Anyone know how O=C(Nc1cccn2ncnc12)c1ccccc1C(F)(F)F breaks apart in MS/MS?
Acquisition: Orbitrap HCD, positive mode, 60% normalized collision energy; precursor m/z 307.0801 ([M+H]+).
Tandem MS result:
above 30% of base peak: [145.0260	173.0210	220.0745	289.0698]
5-30%: [81.0446	82.0286	93.0446	118.0399	219.0668	249.0572	267.0678	269.0637]
